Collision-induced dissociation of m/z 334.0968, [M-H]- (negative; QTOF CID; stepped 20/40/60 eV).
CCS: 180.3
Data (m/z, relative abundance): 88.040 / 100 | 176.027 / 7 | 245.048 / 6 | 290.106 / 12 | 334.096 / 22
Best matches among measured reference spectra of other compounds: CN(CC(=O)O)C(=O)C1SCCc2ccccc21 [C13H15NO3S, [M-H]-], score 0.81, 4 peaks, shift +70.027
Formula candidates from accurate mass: C11H15F2N5O5 (-0.1 ppm), C16H18ClN3O3 (+1.2 ppm), C11H19Cl2N7O (+3.8 ppm), C11H24ClFNO5P (-7.1 ppm), C12H24Cl2FNO4 (-7.7 ppm); 72 CHNOPSFCl formulas within 10 ppm
Which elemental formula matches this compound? C16H18ClN3O3
Which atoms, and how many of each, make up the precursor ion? C16H17ClN3O3-
Which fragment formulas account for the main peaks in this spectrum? 290.106 C15H17ClN3O-; 245.048 C13H10ClN2O-; 176.027 C10H7ClN-; 88.040 C3H6NO2-
What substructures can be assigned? carboxylic acid; amide; benzene ring; pyrazole; aryl chloride
Compound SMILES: Cc1nn(-c2ccc(Cl)cc2)c(C)c1CC(=O)N(C)CC(=O)O
